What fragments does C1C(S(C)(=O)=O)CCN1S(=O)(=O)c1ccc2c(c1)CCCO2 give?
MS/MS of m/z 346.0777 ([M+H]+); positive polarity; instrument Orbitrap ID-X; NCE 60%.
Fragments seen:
+ (below 5%) at m/z 77.039 [C6H5+].
++ (5-30%) at m/z 55.018 [C3H3O+]	68.049 [C4H6N+]	95.049	103.054 [C8H7+]	105.033 [C7H5O+]	133.065 [C9H9O+]	149.060	151.075.
+++ (above 30% of base peak) at m/z 79.054 [C6H7+]	105.070 [C8H9+].
